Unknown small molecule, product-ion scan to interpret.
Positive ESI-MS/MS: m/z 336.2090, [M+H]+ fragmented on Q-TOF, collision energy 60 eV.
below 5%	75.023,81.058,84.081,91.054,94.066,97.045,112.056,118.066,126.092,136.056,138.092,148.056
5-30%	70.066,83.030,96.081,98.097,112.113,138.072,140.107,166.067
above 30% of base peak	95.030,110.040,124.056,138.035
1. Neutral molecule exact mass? 335.2009
2. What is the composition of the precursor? C18H27FN3O2+
3. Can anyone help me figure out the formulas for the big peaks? 138.035 C7H5FNO+; 110.040 C6H5FN+; 95.030 C6H4F+
4. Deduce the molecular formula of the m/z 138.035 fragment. C7H5FNO+
5. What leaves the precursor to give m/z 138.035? C11H22N2O
6. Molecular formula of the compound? C18H26FN3O2
7. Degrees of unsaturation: 7
8. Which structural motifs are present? amide, tertiary amine, benzene ring, piperidine, morpholine, aryl fluoride
9. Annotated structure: O=C(CCN1CCC(N2CCOCC2)CC1)Nc1cccc(F)c1
10. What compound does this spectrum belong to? N-(3-fluorophenyl)-3-[4-(morpholin-4-yl)piperidin-1-yl]propanamide
